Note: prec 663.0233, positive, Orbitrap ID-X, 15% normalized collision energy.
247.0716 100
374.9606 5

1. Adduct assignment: [M+H]+
2. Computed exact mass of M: 662.0157
3. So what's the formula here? C27H22N2O10S4
4. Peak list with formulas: 247.0716 C12H11N2O4+
5. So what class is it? Benzenoids > Benzene and substituted derivatives > Diphenylethers
6. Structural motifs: ester; lactam; aldehyde; phenol; alcohol; methoxy; benzene ring
7. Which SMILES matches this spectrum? COc1ccc(C(=O)OC2C=COC=C3C2N2C(=O)C4SSSSC2(C(=O)N4C)C3O)cc1Oc1cc(C=O)ccc1O
8. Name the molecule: Secoemestrin C
